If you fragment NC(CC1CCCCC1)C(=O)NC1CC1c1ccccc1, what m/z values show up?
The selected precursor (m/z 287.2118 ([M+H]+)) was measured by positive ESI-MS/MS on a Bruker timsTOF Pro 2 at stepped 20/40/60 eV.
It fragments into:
* 83.0855 -> 16 [C6H11+]
* 91.0546 -> 7 [C7H7+]
* 109.1016 -> 4 [C8H13+]
* 115.0541 -> 6 [C9H7+]
* 117.0704 -> 15 [C9H9+]
* 126.1283 -> 100 [C8H16N+]
* 133.0661 -> 2 [C9H9O+]
* 134.0968 -> 28 [C9H12N+]
* 287.2123 -> 7 [C18H27N2O+]
CCS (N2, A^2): 185.4
